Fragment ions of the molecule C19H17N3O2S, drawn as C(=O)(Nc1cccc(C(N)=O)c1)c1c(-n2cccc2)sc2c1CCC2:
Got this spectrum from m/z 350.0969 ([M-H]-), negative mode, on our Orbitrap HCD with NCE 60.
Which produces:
41.9982 = 58 "CNO-"; 65.0145 = 7; 66.0347 = 18 "C4H4N-"; 67.0300 = 10; 137.0308 = 7 "C7H7NS-"; 186.0387 = 9 "C11H8NS-"; 188.0541 = 100 "C11H10NS-"
